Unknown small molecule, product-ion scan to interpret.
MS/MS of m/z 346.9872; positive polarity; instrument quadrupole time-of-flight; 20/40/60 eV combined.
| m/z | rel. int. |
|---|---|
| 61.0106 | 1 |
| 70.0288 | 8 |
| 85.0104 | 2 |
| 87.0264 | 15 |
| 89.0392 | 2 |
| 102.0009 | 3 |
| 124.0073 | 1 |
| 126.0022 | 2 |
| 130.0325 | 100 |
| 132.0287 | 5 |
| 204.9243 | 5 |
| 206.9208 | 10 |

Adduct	[M+H]+
Precursor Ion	C12H13BrFN2O2S+
Fragments	130.0325 C5H8NOS+; 102.0009 C3H4NOS+; 87.0264 C4H7S+; 70.0288 C3H4NO+
Formula	C12H12BrFN2O2S
Rdbe	7
Smiles	O=C(Nc1cc(Br)ccc1F)C(=O)N1CCSCC1
